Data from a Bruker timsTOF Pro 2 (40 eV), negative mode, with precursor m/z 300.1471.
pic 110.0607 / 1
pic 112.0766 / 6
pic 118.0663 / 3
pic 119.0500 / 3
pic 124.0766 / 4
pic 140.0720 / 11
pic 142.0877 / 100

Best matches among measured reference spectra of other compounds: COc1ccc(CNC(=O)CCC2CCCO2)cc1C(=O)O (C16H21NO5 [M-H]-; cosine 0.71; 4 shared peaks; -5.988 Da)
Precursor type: [M-H]-
Top-ranked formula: C15H19N5O2
Can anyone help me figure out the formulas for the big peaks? 142.0877 C7H12NO2-; 140.0720 C7H10NO2-; 112.0766 C6H10NO-
Structural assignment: O=C(CC1CCCOC1)NCc1ccc(-c2nnn[nH]2)cc1
